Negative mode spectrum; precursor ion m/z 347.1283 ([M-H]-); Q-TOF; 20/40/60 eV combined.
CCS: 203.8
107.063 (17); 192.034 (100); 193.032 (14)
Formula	C17H21ClN4O2
Precursor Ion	C17H20ClN4O2-
Fragments	192.034 C9H7ClN3-
Groups	methoxy; urea; benzene ring; pyrazole; aryl chloride
Smiles	COC(C)(CNC(=O)Nc1ccn(-c2ccc(Cl)cc2)n1)C1CC1
